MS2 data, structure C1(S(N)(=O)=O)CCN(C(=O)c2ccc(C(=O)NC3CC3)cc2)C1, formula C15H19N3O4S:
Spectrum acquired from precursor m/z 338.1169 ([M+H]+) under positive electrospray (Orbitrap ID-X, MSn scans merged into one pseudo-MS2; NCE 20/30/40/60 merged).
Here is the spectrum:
peaks <- data.frame(moz = c(338.1171, 281.0593, 188.0707, 173.0836, 160.0757, 145.0522, 136.0154, 133.0647, 132.0807, 132.0205, 117.0573, 115.0542, 105.0698, 104.0256, 94.0413, 89.0385, 79.0542, 76.0307, 56.0494, 50.0152),
  ab = c(56, 145, 824, 148, 516, 57, 57, 42, 33, 93, 61, 135, 31, 999, 35, 26, 24, 324, 54, 372))
